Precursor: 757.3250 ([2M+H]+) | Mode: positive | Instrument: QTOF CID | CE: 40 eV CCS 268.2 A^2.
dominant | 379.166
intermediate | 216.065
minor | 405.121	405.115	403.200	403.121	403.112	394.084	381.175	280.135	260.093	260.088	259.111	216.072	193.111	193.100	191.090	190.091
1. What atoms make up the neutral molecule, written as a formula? C22H22N2O4
2. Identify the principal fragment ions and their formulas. 379.166 C22H23N2O4+; 216.065 C12H10NO3+
3. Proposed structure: N1(C(=O)c2ccc(CN3C(=O)CCC3=O)cc2)CCOC(c2ccccc2)C1
